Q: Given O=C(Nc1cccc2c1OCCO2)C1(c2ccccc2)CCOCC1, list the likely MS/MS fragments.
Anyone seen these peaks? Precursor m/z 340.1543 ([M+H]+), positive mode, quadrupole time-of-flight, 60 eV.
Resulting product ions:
Abundant: 91.0546, 103.0547, 131.0862
Less abundant: 105.0702, 128.0628, 117.0702, 116.0628, 115.0547, 129.0694, 77.0385, 127.0547, 143.0860
Low abundance: 79.0543
